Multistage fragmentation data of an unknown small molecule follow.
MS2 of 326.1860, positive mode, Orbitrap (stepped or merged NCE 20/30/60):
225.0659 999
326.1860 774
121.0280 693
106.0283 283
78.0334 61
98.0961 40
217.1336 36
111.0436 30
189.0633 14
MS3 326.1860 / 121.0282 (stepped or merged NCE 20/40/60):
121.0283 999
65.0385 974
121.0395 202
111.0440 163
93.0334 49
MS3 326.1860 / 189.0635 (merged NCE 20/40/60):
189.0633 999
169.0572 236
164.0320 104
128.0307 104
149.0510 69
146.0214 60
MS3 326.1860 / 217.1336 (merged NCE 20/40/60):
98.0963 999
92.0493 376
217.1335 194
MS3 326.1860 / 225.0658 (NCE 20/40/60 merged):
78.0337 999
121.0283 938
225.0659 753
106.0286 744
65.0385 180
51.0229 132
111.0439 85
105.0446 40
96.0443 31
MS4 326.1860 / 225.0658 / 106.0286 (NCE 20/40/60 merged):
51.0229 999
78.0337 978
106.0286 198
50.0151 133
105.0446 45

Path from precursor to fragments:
C19H24N3O2+, minus C6H7NO gives C13H17N2O+
C19H24N3O2+, minus C6H15N gives C13H9N2O2+, minus C7H5NO gives C6H4NO+
Adduct: [M+H]+
Formula: C19H23N3O2
Smiles: CCCN(CCC)C(=O)c1ccc(NC(=O)c2ccncc2)cc1
